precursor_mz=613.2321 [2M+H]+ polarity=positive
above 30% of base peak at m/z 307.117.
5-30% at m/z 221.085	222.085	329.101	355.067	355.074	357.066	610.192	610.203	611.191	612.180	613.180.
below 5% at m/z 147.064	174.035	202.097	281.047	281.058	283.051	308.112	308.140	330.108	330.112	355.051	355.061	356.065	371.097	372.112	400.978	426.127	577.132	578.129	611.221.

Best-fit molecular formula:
C14H15FN4O3
Deduced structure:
CN(CC(N)=O)C(=O)CCc1nc(-c2ccc(F)cc2)no1
Which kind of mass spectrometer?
Bruker timsTOF Pro 2
Collision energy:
20 eV
Collision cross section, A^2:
229.9
